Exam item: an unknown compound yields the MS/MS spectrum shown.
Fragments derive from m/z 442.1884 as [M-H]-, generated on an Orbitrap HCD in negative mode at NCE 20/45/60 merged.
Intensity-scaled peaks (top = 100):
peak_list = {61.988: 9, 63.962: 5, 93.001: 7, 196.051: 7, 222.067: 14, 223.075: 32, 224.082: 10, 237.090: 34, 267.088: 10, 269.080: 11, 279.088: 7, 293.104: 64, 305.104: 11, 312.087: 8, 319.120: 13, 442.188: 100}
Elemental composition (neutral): C25H25N5O3. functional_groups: amide; methoxy; aniline nitrogen; benzene ring; pyridine; piperazine; pyrazole. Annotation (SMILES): COc1ccccc1N1CCN(C(=O)c2c[nH]c3c(c(C)nn3-c3ccccc3)c2=O)CC1.
